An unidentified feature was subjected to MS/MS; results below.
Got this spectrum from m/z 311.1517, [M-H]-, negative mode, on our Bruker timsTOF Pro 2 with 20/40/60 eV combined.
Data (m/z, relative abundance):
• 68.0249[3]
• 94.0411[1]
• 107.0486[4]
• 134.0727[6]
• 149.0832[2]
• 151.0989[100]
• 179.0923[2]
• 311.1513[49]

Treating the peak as [M-H]- leaves a neutral of 311.1517 + 1.0073 = 312.1590 Da.
Formula: C17H20N4O2, +1.1 ppm, RDBE 10 (one of 31 candidates at 10 ppm).
Key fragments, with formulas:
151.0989 C7H11N4-, loss of C10H8O2
134.0727 C7H8N3-, loss of C10H11NO2
107.0486 C7H7O-, loss of C10H12N4O
68.0249 C2H2N3-, loss of C15H17NO2
Here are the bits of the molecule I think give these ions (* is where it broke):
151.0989 *N1CCCCC1c1nc[nH]n1
134.0727 *CCCCC(*)c1nc[nH]n1
68.0249 *c1nc[nH]n1
Hit: 1-(3,4-dihydro-1H-2-benzopyran-1-carbonyl)-2-(1H-1,2,4-triazol-3-yl)piperidine, C17H20N4O2, O=C(C1OCCc2ccccc21)N1CCCCC1c1nc[nH]n1
